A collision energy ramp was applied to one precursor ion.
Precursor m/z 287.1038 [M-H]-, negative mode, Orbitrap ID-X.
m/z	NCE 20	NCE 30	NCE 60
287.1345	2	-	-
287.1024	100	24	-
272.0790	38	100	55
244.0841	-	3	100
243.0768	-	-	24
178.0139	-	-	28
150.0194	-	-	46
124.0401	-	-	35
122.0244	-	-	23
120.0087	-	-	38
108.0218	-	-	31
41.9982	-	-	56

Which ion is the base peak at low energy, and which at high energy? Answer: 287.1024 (C15H15N2O4-) and 244.0841 (C13H12N2O3-), respectively.
FRAGMENTS	272.0790 C14H12N2O4-; 244.0841 C13H12N2O3-; 243.0768 C13H11N2O3-; 178.0139 C8H4NO4-; 150.0194 C7H4NO3-; 124.0401 C6H6NO2-; 122.0244 C6H4NO2-; 120.0087 C6H2NO2-
FORMULA	C15H16N2O4
NAME	Oxotomaymycin
SMILES	CC=C1CC2C(=O)Nc3cc(O)c(OC)cc3C(=O)N2C1
REPORTED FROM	Streptomyces achromogenes
